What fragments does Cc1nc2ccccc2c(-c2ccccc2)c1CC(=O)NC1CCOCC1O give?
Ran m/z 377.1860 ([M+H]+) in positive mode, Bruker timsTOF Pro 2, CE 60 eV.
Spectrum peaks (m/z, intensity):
115.0551[0.04]  215.0865[0.04](C17H11+)  216.0862[0.03]  217.0897[0.46](C16H11N+)  230.0974[0.17](C17H12N+)  231.1046[0.23]  232.1127[1.00](C17H14N+)  234.1285[0.02](C17H16N+)  260.1079[0.11](C18H14NO+)
